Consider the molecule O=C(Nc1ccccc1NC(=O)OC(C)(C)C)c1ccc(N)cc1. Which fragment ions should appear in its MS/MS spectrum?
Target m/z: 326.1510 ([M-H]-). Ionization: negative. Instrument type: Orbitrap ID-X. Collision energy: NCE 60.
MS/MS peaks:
peak_list <- data.frame(moz = c(41.9981, 57.0341, 132.0326, 207.0802, 208.0880, 252.0780),
  intensity = c(13, 3, 9, 6, 100, 4))
